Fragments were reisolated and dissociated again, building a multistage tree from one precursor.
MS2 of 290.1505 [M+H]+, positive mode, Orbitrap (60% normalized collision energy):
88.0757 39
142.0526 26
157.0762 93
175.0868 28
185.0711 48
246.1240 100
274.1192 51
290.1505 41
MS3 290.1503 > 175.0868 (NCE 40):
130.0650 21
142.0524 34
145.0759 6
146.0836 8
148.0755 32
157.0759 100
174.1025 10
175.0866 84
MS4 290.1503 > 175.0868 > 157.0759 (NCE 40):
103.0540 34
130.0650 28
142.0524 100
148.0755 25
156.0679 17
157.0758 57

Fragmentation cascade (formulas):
C15H20N3O3+ -(C5H9NO2)-> C10H11N2O+ -(H2O)-> C10H9N2+
Formula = C15H19N3O3
Smiles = Cc1cc(C(C)O)c2nc(N3CCOCC3)cc(=O)n2c1
